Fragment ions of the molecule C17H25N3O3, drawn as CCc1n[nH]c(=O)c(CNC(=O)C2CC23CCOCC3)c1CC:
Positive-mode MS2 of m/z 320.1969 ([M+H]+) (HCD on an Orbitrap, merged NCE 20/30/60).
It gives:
67.0539	83	C5H7+
77.0382	152	C6H5+
82.0648	45	C5H8N+
91.0539	625	C7H7+
93.0697	751	C7H9+
95.0488	507	C6H7O+
105.0444	86	C6H5N2+
110.0597	48	C6H8NO+
137.1071	285	C8H13N2+
139.0752	107	C8H11O2+
165.1021	576	C9H13N2O+
182.1287	999	C9H16N3O+
183.1128	153
290.1864	61	C16H24N3O2+
302.1866	104	C17H24N3O2+
320.1968	644	C17H26N3O3+
